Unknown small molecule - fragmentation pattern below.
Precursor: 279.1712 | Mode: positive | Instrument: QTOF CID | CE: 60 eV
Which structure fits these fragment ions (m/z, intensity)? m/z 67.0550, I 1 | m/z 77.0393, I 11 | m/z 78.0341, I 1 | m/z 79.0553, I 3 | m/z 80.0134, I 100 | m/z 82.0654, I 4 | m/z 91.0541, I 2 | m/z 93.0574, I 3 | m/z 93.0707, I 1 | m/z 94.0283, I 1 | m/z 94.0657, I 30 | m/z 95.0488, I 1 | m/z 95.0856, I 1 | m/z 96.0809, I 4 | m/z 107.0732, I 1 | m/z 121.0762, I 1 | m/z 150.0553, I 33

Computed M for [M+H]+: 279.1712 - 1.0073 = 278.1639
14 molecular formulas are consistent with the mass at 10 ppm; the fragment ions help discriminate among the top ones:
C8H22N8OS +0.7 ppm, 42%
C15H22N2O3 +3.2 ppm, 100%
C13H19FN6 -5.7 ppm, 83%
C8H19FN8O2 +8.7 ppm, 31%
The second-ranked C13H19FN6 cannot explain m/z 150.0553, whereas C15H22N2O3 assigns it as C8H8NO2+.
Highest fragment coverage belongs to C15H22N2O3, which deviates by +3.2 ppm and has RDBE 6.
Fragments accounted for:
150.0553 C8H8NO2+, loss of C7H15NO
96.0809 C6H10N+, loss of C9H13NO3
94.0657 C6H8N+, loss of C9H15NO3
82.0654 C5H8N+, loss of C10H15NO3
80.0134 C4H2NO+, loss of C11H21NO2
79.0553 C6H7+, loss of C9H16N2O3
Which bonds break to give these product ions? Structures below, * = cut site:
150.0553 *C(=O)c1onc2c1CCCC2
In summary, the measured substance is CC1(C)CN(C(=O)c2onc3c2CCCC3)CCC1O, of composition C15H22N2O3.
